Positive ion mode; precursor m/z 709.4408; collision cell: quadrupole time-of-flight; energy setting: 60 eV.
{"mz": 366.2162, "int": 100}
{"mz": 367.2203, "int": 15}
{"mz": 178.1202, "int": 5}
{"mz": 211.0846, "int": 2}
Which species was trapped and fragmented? [2M+Na]+. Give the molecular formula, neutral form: C20H29N3O2. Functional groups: aniline nitrogen; urea; benzene ring; piperidine; pyrrolidine. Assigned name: 4-(oxolan-2-yl)-N-(1-phenylpyrrolidin-3-yl)piperidine-1-carboxamide. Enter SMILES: O=C(NC1CCN(c2ccccc2)C1)N1CCC(C2CCCO2)CC1.
